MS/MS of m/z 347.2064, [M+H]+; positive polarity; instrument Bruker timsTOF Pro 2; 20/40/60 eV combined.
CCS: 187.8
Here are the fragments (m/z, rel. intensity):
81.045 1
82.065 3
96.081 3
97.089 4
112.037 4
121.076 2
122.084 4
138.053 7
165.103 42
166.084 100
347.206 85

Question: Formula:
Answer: C16H25F3N4O
Question: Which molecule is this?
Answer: 3-tert-butyl-1-methyl-N-[1-methyl-6-(trifluoromethyl)piperidin-3-yl]-1H-pyrazole-5-carboxamide
Question: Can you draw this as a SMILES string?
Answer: CN1CC(NC(=O)c2cc(C(C)(C)C)nn2C)CCC1C(F)(F)F
